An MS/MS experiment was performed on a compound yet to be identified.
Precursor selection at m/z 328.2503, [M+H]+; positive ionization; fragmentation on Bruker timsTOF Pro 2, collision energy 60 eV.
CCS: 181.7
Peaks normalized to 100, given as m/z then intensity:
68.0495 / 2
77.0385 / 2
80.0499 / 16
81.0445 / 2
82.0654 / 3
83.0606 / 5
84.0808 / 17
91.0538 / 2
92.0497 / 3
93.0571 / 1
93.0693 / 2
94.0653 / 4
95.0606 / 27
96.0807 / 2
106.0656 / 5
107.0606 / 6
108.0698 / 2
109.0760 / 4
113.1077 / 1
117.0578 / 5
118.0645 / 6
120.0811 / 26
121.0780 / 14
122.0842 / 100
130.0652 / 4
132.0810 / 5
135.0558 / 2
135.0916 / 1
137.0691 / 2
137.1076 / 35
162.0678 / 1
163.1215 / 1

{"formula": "C19H29N5", "groups": "secondary amine, tertiary amine, pyridine, pyrrolidine, pyrazole", "smiles": "CN1CCC(CNCc2c[nH]nc2C(C)(C)C)C1c1cccnc1"}
